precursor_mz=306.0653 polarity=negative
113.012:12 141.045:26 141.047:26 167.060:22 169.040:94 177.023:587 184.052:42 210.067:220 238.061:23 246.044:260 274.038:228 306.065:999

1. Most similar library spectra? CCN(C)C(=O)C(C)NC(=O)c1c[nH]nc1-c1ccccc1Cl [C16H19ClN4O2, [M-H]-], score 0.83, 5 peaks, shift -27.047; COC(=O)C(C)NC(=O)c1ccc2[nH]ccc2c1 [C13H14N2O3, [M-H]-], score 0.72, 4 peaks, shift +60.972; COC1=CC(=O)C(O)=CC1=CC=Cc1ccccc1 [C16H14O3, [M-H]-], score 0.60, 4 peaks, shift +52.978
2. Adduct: [M-H]-
3. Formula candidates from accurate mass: C14H14ClN3O3 (+0.7 ppm), C12H19ClNO4P (-4.7 ppm), C13H11F2N5S (+7.3 ppm), C7H16F3N5OS2 (-7.4 ppm); 60 CHNOPSFCl formulas within 10 ppm
4. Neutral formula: C14H14ClN3O3
5. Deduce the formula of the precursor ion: C14H13ClN3O3-
6. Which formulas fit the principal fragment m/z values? 274.038 C13H9ClN3O2-, 246.044 C12H9ClN3O-, 210.067 C12H8N3O-, 184.052 C10H6N3O-, 177.023 C9H6ClN2-, 169.040 C10H5N2O-
7. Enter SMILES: COC(=O)C(C)NC(=O)c1c[nH]nc1-c1ccccc1Cl
8. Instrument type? Bruker timsTOF Pro 2
9. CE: stepped 20/40/60 eV
10. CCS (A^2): 169.4
